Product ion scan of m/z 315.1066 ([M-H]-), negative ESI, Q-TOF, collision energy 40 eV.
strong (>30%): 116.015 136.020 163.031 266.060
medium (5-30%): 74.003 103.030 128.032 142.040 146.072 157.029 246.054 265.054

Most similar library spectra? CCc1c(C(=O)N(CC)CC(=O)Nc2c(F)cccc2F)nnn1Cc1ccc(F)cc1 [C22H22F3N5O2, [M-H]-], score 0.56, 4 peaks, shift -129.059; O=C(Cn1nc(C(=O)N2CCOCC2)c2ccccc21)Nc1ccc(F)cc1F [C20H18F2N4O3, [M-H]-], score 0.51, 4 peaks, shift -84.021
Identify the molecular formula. C16H14F2N4O
Annotated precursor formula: C16H13F2N4O-
What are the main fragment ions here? 266.060 C14H7FN4O-, 163.031 C8H4FN2O-, 136.020 C7H3FNO-, 116.015 C7H2NO-, 103.030 C6H3N2-
Q: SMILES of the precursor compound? CCN(CC(=O)Nc1c(F)cccc1F)c1ccc(C#N)nc1
